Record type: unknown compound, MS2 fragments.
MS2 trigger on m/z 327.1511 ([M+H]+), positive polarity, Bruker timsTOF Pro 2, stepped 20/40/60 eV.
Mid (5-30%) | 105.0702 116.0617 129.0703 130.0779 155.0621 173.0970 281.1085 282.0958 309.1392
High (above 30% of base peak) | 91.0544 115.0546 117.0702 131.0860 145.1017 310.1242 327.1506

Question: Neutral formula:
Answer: C19H19FN2O2
Question: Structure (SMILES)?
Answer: Cc1cccc(C2(C(=O)Nc3ccc(F)c(C(N)=O)c3)CCC2)c1
